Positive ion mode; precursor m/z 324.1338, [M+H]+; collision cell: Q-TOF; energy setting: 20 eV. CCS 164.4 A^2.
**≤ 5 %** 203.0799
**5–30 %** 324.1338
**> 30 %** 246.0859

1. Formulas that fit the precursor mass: C15H21ClF3NO (+0.5 ppm), C9H19FN7O3P (-1.8 ppm), C13H17F4N3O2 (+2.6 ppm), C12H22ClN3O5 (+5.3 ppm), C9H22N7O2PS (-8.7 ppm); 43 CHNOPSFCl formulas within 10 ppm
2. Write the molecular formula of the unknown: C13H17F4N3O2
3. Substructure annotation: carbamate, piperidine, imidazole, trifluoromethyl
4. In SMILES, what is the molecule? O=C(OCCCF)N1CCC(c2ncc(C(F)(F)F)[nH]2)CC1
5. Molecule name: 3-fluoropropyl 4-[5-(trifluoromethyl)-1H-imidazol-2-yl]piperidine-1-carboxylate
